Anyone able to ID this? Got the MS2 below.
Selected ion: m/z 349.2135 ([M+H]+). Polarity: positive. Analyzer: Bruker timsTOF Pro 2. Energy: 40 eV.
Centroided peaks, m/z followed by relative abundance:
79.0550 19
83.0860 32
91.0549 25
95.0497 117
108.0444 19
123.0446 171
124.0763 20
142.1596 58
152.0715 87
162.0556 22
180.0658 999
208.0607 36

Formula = C19H28N2O4
Name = N-(cyclooctylmethyl)-2-{3,5-dioxo-10-oxa-4-azatricyclo[5.2.1.0,2,6]decan-4-yl}acetamide
Smiles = C(C(=O)NCC1CCCCCCC1)N1C(=O)C2C3CCC(O3)C2C1=O
